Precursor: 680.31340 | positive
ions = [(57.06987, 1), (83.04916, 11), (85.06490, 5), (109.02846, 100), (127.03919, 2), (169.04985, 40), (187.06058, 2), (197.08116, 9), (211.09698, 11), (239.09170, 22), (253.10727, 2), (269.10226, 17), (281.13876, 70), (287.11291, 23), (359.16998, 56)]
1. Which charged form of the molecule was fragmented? [M+NH4]+
2. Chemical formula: C30H46O16
3. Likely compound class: Saccharolipids
4. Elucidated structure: CC=C(C)C(=O)OC1C(OC2(COC(=O)CC(C)C)OC(COC(=O)C(C)C)C(OC(C)=O)C2O)OC(COC(C)=O)C(O)C1O
5. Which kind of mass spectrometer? Orbitrap ID-X
6. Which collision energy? NCE 20
